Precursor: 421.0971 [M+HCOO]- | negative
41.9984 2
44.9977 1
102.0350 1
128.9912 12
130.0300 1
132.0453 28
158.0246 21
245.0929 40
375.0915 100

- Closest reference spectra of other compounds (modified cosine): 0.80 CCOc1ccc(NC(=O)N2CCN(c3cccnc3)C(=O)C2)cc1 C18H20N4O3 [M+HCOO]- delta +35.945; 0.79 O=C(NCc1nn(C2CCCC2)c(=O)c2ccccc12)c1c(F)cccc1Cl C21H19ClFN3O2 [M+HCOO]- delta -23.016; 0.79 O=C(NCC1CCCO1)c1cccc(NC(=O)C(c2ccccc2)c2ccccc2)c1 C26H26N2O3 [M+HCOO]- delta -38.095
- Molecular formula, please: C19H18ClFN2O3
- Peak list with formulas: 375.0915 C19H17ClFN2O3-, 245.0929 C13H13N2O3-, 132.0453 C8H6NO-
- Molecular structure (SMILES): O=C(Nc1ccc(CC(=O)N2CCOCC2)cc1)c1ccc(F)cc1Cl
- Which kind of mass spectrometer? Orbitrap ID-X, MSn scans merged into one pseudo-MS2
- Energy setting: NCE 15/20/40/60 merged
